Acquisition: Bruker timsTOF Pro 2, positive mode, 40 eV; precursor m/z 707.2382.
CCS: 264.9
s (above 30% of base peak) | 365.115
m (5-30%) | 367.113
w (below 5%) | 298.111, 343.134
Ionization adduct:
[2M+Na]+
From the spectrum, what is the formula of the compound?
C15H22N2O5S
Q: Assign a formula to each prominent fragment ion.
298.111 C14H20NO4S+
Best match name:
2-(methoxymethyl)-1-[3-(methoxymethyl)benzenesulfonyl]pyrrolidine-2-carboxamide
Give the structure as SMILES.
COCc1cccc(S(=O)(=O)N2CCCC2(COC)C(N)=O)c1
